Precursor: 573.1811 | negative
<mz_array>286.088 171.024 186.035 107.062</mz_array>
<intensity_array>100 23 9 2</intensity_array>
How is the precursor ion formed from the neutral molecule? [2M-H]-
Anyone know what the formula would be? C11H17N3O4S
What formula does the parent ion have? C22H33N6O8S2-
Which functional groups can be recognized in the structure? carboxylic acid; sulfonamide; imidazole
What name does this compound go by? 3-methyl-2-{5H,6H,7H-pyrrolo[1,2-a]imidazole-3-sulfonamido}butanoic acid
Deduced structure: CC(C)C(NS(=O)(=O)c1cnc2n1CCC2)C(=O)O
MS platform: Bruker timsTOF Pro 2
Collision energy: stepped 20/40/60 eV
CCS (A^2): 218.1
